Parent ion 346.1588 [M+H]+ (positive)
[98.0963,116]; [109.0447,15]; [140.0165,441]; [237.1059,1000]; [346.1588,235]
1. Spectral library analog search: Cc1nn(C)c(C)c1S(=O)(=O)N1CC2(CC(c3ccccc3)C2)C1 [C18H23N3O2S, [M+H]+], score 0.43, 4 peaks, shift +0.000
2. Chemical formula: C18H23N3O2S
3. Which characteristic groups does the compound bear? amide, pyridine, piperidine, thiazole
4. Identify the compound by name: 2-{[1-(2,4-dimethyl-1,3-thiazole-5-carbonyl)piperidin-4-yl]methoxy}-3-methylpyridine
5. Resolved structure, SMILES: Cc1nc(C)c(C(=O)N2CCC(COc3ncccc3C)CC2)s1
6. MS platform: Orbitrap ID-X
7. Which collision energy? NCE 15%
